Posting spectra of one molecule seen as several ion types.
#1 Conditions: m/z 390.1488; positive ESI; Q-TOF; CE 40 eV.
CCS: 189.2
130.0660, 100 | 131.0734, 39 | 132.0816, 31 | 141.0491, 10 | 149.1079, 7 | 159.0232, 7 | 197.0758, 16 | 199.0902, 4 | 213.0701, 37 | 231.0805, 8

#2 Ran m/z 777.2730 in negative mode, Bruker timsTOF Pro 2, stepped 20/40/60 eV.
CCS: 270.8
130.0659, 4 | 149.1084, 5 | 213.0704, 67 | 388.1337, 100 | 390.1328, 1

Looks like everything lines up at 389.1415 from 390.1488 as [M+H]+, 389.1401 from 777.2730 as [2M-H]- neutral.
1. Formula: C19H23N3O4S
2. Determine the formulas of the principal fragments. from the [M+H]+ precursor, 197.0758 C9H13N2OS+, 141.0491 C6H9N2S+, 132.0816 C9H10N+, 131.0734 C9H9N+, 130.0660 C9H8N+
3. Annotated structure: c12ccccc1CN(S(=O)(=O)c1cn(CC3CC3)c(CC)n1)C(C(=O)O)C2
